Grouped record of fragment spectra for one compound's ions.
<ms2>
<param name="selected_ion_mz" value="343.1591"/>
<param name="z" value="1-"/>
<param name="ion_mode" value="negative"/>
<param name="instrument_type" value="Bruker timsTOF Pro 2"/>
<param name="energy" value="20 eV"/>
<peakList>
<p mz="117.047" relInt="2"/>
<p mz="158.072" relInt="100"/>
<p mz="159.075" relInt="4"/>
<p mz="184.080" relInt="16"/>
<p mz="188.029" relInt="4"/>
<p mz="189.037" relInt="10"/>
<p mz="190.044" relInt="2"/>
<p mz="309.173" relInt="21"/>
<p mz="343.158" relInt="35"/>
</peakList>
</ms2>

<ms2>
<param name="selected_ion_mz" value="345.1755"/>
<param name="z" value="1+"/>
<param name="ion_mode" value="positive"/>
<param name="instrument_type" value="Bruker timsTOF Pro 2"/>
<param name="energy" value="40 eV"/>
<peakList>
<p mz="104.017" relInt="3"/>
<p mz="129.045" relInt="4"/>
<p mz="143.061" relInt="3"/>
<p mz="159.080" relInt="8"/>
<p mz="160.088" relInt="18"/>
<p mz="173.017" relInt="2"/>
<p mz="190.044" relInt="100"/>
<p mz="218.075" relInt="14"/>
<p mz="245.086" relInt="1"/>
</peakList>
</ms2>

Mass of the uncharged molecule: 344.1664 from 343.1591 as [M-H]-; 344.1682 from 345.1755 as [M+H]+.
1. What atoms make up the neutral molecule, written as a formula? C18H24N4OS
2. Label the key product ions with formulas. from the [M-H]- precursor, 188.029 C9H6N3S-; 184.080 C9H14NOS-; 158.072 C9H8N3-
3. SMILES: CC(SCc1nc(N)c2ccccc2n1)C(=O)NC1CCCCC1
4. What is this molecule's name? 2-{[(4-aminoquinazolin-2-yl)methyl]sulfanyl}-N-cyclohexylpropanamide
